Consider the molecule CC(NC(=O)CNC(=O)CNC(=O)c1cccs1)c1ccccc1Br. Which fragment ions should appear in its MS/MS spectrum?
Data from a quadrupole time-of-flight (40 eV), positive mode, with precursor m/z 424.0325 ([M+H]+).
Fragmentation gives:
75.0561	6	C2H7N2O+
78.0491	3
103.0548	2	C8H7+
104.0627	27	C8H8+
110.9906	76	C5H3OS+
140.0172	33	C6H6NOS+
168.0119	24	C7H6NO2S+
182.9809	100	C8H8Br+
Ion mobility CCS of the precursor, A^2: 192.4
